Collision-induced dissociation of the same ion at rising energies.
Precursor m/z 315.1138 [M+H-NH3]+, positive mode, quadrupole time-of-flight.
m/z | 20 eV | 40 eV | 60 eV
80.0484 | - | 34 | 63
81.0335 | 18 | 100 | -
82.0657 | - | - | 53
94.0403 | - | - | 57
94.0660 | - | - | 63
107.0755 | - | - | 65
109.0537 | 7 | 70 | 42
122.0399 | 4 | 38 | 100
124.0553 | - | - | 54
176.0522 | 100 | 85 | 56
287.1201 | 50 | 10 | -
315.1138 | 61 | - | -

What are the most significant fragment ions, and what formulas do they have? 287.1201 C16H16FN2O2+, 176.0522 C10H7FNO+, 82.0657 C5H8N+, 81.0335 C5H5O+. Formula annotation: C17H18FN3O3. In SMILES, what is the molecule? CN(C(=O)c1ccc(CN)o1)C1CCN(c2ccccc2F)C1=O.
